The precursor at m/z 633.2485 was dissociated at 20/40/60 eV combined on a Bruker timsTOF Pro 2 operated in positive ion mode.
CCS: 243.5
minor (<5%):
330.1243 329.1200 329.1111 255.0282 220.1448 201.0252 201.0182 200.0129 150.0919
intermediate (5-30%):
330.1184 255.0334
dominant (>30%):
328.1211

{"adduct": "[2M+Na]+", "formula": "C14H19N5OS", "smiles": "CCN(CC)C(=O)C(C)Sc1n[nH]c(-c2ccccn2)n1"}
